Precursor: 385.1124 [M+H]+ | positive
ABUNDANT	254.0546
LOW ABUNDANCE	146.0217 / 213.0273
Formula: C16H15F3N4O4
Precursor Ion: C16H16F3N4O4+
Fragments: 254.0546 C11H7F3N3O+
Smiles: Cc1c(C(=O)N2CCOC(C(=O)O)C2)cnn1-c1ccc(C(F)(F)F)cn1
Instrument: Bruker timsTOF Pro 2
Collision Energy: 40 eV
Ccs: 184.4
